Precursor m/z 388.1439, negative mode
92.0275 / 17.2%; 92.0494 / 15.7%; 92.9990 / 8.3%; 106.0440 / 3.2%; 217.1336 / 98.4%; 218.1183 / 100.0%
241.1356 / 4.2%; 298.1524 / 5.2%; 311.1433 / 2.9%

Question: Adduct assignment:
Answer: [M-H]-
Question: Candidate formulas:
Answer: C20H24ClN3O3 (+1.4 ppm), C12H21FN9O3P (+5.8 ppm), C20H27Cl2F2N (+5.9 ppm); 104 CHNOPSFCl formulas within 10 ppm
Question: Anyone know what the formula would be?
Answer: C20H24ClN3O3
Question: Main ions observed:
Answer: 217.1336 C13H17N2O-, 92.0494 C6H6N-
Question: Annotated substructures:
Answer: amide; benzene ring; aryl chloride
Question: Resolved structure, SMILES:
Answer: C(CC(=O)Nc1ccc(C(=O)N2CCCCCC2)cc1)c1c(C)noc1Cl
Question: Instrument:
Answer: Bruker timsTOF Pro 2
Question: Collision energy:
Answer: 60 eV
Question: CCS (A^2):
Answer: 203.2
